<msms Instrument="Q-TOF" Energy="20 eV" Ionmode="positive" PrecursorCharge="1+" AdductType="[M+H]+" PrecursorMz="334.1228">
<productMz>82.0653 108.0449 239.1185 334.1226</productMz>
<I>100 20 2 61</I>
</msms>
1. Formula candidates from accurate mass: C13H26ClF2NS2 (-2.4 ppm), C16H19N3O3S (+2.4 ppm), C15H24ClNO3S (-3.1 ppm), C12H23F3NO2PS (+4.8 ppm), C10H20N7O2PS (+5.5 ppm); 68 CHNOPSFCl formulas within 10 ppm
2. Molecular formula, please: C16H19N3O3S
3. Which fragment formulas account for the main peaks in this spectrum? 108.0449 C6H6NO+; 82.0653 C5H8N+
4. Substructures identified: amide; sulfonamide; benzene ring
5. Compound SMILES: c12c(cccc1NC(=O)c1cccn1C)CN(S(C)(=O)=O)CC2
